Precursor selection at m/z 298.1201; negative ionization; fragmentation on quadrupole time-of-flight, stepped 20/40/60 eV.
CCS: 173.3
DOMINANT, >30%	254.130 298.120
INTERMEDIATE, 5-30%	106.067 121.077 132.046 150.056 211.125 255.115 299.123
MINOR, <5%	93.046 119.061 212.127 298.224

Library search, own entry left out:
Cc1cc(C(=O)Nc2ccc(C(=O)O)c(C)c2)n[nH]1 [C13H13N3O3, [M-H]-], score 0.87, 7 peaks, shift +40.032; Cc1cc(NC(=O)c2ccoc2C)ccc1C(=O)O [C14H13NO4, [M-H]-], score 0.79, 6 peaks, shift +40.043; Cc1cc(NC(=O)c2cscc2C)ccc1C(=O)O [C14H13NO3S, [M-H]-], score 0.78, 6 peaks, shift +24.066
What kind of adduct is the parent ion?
[M-H]-
Which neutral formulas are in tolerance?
C16H17N3O3 (+1.3 ppm), C14H19F2N3S (+2.0 ppm), C14H14FN7 (-7.0 ppm), C10H22ClN3O5 (+8.6 ppm), C11H23F2N3S2 (-9.3 ppm); 32 CHNOPSFCl formulas within 10 ppm
What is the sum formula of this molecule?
C16H17N3O3
Note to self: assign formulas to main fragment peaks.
254.130 C15H16N3O-; 121.077 C7H9N2-; 106.067 C7H8N-
Losses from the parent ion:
CO2 (carbon dioxide) to 254.130
Identify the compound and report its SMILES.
Cc1cc(C(=O)O)ccc1NC(=O)c1n[nH]c2c1CCCC2
Best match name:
3-methyl-4-(4,5,6,7-tetrahydro-1H-indazole-3-amido)benzoic acid
